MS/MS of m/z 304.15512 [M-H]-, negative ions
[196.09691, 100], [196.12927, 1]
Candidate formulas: C15H25F2NOS (-0.3 ppm), C17H23NO4 (-1.0 ppm), C10H23N7O2S (-3.3 ppm), C10H20FN7O3 (+4.0 ppm); 11 CHNOPSFCl formulas within 5 ppm
Formula: C17H23NO4
Deduced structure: O=C(NC(CC1CCCCC1)C(=O)O)OCc1ccccc1
Which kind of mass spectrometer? Orbitrap ID-X
Energy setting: NCE 15
